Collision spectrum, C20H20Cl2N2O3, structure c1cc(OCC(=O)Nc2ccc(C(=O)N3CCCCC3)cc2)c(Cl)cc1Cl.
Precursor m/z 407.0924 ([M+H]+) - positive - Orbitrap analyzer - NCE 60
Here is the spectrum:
[69.0697   137, 84.0807   52, 105.0572   151, 112.0756   85, 118.0412   61, 120.0443   107, 121.0282   44, 132.0444   44, 133.0522   166, 160.0392   999, 204.1259   139, 245.1286   548]
